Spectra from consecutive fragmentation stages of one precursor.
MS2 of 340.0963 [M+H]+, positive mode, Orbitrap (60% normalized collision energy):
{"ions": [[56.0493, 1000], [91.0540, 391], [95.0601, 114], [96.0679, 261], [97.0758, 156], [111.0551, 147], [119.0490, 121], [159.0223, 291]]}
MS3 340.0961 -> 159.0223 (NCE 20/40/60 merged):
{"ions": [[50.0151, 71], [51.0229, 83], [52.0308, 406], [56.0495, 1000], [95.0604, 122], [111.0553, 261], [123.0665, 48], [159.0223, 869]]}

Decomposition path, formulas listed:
C14H18N3O5S+ -(C9H11NO3)-> C5H7N2O2S+
{"formula": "C14H17N3O5S", "smiles": "Cc1c(S(=O)(=O)NC(Cc2ccc(O)cc2)C(=O)O)cnn1C"}
